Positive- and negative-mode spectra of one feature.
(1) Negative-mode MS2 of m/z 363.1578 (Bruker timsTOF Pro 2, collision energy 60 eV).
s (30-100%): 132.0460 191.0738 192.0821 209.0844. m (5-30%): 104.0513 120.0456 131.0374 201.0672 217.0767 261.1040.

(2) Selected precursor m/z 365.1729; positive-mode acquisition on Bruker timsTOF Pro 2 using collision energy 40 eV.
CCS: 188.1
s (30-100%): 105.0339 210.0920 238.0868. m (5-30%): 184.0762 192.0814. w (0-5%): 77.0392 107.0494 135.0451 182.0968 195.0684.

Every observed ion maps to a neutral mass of 364.1651 from 363.1578 as [M-H]-; 364.1656 from 365.1729 as [M+H]+.
Q: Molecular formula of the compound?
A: C19H20N6O2
Q: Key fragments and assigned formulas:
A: from the [M-H]- precursor, 201.0672 C11H9N2O2-; 192.0821 C14H10N-; 191.0738 C14H9N-; 132.0460 C8H6NO-; 120.0456 C7H6NO-
Q: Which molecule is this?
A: 3-benzamido-4-methyl-N-[1-(1-methyl-1H-1,2,3,4-tetrazol-5-yl)ethyl]benzamide
Q: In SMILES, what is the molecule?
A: Cc1ccc(C(=O)NC(C)c2nnnn2C)cc1NC(=O)c1ccccc1
